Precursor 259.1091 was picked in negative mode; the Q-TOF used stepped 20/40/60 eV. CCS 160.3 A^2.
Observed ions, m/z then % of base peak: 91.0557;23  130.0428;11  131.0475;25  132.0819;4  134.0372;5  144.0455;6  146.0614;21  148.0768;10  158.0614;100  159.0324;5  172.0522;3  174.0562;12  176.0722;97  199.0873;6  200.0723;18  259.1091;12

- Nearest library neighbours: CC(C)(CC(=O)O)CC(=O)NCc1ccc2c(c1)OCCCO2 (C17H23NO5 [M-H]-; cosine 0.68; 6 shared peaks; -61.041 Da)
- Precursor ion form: [M-H]-
- Possible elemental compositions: C14H16N2O3 (+1.1 ppm), C7H16N8OS (-1.5 ppm), C11H20ClF3O (+3.5 ppm), C12H21O4P (-5.3 ppm), C14H16F4 (-9.4 ppm); 18 CHNOPSFCl formulas within 10 ppm
- Chemical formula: C14H16N2O3
- Peak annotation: 199.0873 C12H11N2O-; 148.0768 C9H10NO-; 146.0614 C9H8NO-; 130.0428 C9H6O-; 91.0557 C7H7-
- Functional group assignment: carboxylic acid, benzene ring
- SMILES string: c1(C)noc(C)c1N(C)Cc1ccccc1C(=O)O
